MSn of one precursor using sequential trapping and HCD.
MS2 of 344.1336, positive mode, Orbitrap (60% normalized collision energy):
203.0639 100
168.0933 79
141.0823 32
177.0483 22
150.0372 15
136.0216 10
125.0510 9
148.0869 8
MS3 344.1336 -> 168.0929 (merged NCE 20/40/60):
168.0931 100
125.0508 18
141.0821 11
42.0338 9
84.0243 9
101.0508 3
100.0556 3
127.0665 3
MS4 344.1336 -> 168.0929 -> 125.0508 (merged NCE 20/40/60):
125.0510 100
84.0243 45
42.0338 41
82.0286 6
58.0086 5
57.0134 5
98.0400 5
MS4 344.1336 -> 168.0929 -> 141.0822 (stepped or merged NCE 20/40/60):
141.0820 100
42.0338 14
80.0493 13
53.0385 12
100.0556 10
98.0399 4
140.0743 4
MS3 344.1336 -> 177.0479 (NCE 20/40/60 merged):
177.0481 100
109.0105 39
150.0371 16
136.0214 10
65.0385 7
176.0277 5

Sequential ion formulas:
C17H19FN5S+ -(C9H8N2S)-> C8H11FN3+ -(C2H5N)-> C6H6FN2+
C17H19FN5S+ -(C9H8N2S)-> C8H11FN3+ -(CHN)-> C7H10FN2+
C17H19FN5S+ -(C8H10FN3)-> C9H9N2S+
- Give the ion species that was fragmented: [M+H]+
- Chemical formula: C17H18FN5S
- Enter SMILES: C1CN(c2nc3ccccc3s2)CCN1c1nc(C)nc(C)c1F
